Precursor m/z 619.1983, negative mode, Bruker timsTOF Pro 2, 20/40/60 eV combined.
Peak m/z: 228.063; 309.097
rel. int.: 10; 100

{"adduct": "[2M-H]-", "formula": "C14H13F3N4O", "fragments": "309.097 C14H12F3N4O-", "smiles": "O=C(NCc1nnc[nH]1)C1CC1c1cccc(C(F)(F)F)c1", "name": "N-[(4H-1,2,4-triazol-3-yl)methyl]-2-[3-(trifluoromethyl)phenyl]cyclopropane-1-carboxamide"}
